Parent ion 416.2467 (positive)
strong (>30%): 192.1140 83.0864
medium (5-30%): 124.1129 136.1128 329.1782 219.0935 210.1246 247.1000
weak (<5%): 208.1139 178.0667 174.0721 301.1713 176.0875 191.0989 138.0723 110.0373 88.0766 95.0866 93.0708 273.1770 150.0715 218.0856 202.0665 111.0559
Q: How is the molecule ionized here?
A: [M+H]+
Q: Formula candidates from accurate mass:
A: C22H30FN5O2 (+2.6 ppm), C22H39ClNO2P (-3.1 ppm), C18H39Cl2N3O3 (+6.2 ppm), C20H40Cl2FNO2 (-6.2 ppm); 61 CHNOPSFCl formulas within 10 ppm
Q: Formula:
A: C22H30FN5O2
Q: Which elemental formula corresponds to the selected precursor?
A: C22H31FN5O2+
Q: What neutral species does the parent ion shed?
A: C4H9NO (morpholine) to 329.1782
Q: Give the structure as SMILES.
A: Cc1c(C(=O)NCC(c2cccc(F)c2)N2CCOCC2)nnn1CC1CCCC1
Q: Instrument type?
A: Bruker timsTOF Pro 2
Q: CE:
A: 40 eV
Q: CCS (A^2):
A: 208.5
